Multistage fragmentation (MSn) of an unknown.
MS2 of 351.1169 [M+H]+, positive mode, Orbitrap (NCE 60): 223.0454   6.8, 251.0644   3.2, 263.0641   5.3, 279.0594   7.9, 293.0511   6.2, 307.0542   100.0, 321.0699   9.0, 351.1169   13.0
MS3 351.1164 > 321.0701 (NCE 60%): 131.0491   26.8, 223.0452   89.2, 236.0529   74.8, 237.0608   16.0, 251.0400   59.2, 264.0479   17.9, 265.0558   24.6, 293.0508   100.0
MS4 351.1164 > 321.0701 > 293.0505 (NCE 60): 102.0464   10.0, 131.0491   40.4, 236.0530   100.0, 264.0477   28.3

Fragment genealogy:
C20H19N2O2S+ -(C2H6)-> C18H13N2O2S+ -(CH2N)-> C17H11NO2S+
Molecular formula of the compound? C20H18N2O2S. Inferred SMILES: CCN(CC)c1ccc2cc(-c3nc4ccccc4s3)c(=O)oc2c1. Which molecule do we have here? Coumarin 6. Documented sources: Ferula fukanensis.
